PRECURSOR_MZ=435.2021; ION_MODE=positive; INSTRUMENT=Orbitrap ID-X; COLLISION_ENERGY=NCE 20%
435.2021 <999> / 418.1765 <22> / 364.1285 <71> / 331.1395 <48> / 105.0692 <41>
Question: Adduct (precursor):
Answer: [M+H]+
Question: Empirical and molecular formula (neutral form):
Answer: C24H26N4O4
Question: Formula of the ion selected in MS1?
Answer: C24H27N4O4+
Question: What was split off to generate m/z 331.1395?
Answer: C8H8
Question: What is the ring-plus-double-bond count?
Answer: 14
Question: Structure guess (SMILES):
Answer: COC(=O)c1ccc2c(=O)n(CCc3ccccc3)c(N3CCC(C(N)=O)CC3)nc2c1
Question: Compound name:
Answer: METHYL 2-(4-CARBAMOYLPIPERIDIN-1-YL)-4-OXO-3-(2-PHENYLETHYL)-3,4-DIHYDROQUINAZOLINE-7-CARBOXYLATE
